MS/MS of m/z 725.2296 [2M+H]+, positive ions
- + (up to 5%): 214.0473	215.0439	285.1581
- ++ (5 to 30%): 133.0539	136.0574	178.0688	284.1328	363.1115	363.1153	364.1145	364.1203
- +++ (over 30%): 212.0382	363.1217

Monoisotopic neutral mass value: 362.1100. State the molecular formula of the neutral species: C18H19FN2O3S. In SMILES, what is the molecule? CS(=O)(=O)Nc1cc(C(=O)N2CCCc3cc(F)ccc32)ccc1C. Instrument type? Bruker timsTOF Pro 2. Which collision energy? 60 eV. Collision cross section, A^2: 244.3.
